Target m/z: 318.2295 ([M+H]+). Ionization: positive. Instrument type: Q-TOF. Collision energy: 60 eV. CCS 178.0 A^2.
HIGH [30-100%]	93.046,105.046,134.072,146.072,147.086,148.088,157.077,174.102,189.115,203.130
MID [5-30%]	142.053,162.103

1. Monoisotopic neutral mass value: 317.2216
2. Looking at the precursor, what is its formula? C17H28N5O+
3. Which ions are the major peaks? 203.130 C11H15N4+, 189.115 C10H13N4+, 146.072 C8H8N3+, 134.072 C7H8N3+, 105.046 C6H5N2+
4. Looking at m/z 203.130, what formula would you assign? C11H15N4+
5. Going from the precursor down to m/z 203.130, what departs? C6H13NO
6. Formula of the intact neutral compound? C17H27N5O
7. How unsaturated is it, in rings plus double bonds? 7
8. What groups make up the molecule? amide; tertiary amine; aniline nitrogen; pyrrolidine; pyrimidine
9. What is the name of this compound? (3R)-1-[5,6-dimethyl-2-(3-methylazetidine-1-carbonyl)pyrimidin-4-yl]-N,N-dimethylpyrrolidin-3-amine
10. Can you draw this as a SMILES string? Cc1nc(C(=O)N2CC(C)C2)nc(N2CCC(N(C)C)C2)c1C
